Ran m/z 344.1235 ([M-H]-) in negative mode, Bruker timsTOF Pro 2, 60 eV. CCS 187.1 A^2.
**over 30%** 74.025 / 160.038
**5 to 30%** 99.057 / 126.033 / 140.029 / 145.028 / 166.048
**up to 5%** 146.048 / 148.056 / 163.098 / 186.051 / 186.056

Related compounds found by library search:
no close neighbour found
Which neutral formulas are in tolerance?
C15H18F3N3O3 (+2.2 ppm), C20H21ClFNO (+3.5 ppm), C9H19F3N7O2P (+5.2 ppm); 67 CHNOPSFCl formulas within 10 ppm
Chemical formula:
C15H18F3N3O3
Formula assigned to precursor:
C15H17F3N3O3-
Assigned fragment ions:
166.048 C9H6F2N-, 160.038 C7H5F3N-, 148.056 C9H7FN-, 145.028 C7H4F3-, 99.057 C4H7N2O-, 74.025 C2H4NO2-
Inferred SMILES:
O=C(O)CNC(=O)CN1CCN(c2ccc(C(F)(F)F)cc2)CC1
